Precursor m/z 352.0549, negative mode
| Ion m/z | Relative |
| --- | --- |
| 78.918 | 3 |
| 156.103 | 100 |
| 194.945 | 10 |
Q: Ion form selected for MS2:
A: [M-H]-
Q: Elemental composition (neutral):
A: C16H20BrNO3
Q: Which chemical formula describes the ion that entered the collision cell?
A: C16H19BrNO3-
Q: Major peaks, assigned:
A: 194.945 C8H4BrO-; 156.103 C8H14NO2-
Q: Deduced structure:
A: O=C(O)CCC1CCCN(C(=O)Cc2ccc(Br)cc2)C1
Q: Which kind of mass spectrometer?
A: Bruker timsTOF Pro 2
Q: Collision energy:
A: 40 eV
Q: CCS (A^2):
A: 185.2
